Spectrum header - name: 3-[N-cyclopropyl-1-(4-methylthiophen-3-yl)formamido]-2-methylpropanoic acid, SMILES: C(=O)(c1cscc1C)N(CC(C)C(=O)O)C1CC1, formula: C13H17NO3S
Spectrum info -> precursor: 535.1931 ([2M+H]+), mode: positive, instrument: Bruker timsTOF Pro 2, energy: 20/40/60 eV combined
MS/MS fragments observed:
strong (>30%): 125.006 268.100
medium (5-30%): 70.066 97.009
